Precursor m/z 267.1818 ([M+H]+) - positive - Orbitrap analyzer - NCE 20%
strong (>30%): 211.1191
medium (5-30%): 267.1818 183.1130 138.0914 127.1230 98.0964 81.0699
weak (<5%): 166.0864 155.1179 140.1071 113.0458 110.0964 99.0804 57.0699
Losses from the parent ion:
C4H8 (butene) to 211.1191
Predicted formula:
C13H22N4O2
2D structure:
CC(C)(C)n1cc(C(=O)NCC2CCCCO2)nn1
